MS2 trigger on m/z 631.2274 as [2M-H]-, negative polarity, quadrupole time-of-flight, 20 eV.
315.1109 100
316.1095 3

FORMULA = C15H16N4O4
